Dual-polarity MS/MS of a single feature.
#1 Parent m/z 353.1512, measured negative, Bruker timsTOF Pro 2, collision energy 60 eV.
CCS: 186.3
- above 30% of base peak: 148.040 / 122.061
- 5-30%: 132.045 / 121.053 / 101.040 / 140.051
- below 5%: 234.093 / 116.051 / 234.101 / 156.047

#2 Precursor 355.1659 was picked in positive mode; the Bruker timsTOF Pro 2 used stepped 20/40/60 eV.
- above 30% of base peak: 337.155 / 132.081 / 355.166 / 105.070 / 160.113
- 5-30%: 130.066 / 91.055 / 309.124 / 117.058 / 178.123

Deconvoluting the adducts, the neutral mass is 354.1585 from 353.1512 as [M-H]-; 354.1586 from 355.1659 as [M+H]+.
formula: C20H22N2O4
fragments: from the [M-H]- precursor, 148.040 C8H6NO2-; 132.045 C8H6NO-; 122.061 C7H8NO-; 121.053 C7H7NO-; 101.040 C8H5-
name: N-(2-hydroxy-5-methylphenyl)-2-(2-oxo-1,3-oxazinan-3-yl)-3-phenylpropanamide
smiles: Cc1ccc(O)c(NC(=O)C(Cc2ccccc2)N2CCCOC2=O)c1
